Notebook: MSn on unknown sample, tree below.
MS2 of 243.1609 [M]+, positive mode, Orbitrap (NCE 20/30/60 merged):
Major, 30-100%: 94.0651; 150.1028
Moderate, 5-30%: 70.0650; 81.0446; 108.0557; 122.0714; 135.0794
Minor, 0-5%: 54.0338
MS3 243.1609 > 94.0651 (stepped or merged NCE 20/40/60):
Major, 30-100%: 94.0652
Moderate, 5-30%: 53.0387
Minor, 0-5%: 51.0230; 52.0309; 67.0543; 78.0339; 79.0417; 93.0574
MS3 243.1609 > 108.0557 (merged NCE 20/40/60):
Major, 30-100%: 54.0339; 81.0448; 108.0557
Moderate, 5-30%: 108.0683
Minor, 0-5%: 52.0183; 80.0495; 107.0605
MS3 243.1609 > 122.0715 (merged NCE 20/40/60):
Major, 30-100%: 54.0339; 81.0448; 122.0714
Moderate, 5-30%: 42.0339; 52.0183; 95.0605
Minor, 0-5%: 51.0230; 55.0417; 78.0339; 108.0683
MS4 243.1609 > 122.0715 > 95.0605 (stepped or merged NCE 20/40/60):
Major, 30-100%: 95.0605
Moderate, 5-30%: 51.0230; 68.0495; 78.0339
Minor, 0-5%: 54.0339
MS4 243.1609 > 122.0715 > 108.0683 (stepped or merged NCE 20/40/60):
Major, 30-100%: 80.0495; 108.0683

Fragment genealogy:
C14H19N4+ -(C8H11N3)-> C6H8N+
C14H19N4+ -(C9H13N)-> C5H6N3+
C14H19N4+ -(C8H11N)-> C6H8N3+ -(CHN)-> C5H7N2+
C14H19N4+ -(C8H11N)-> C6H8N3+ -(N)-> C6H8N2+
Which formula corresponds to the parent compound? C14H19N4+. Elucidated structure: CCCc1ncc(C[n+]2ccccc2C)c(N)n1. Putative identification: amprolium.
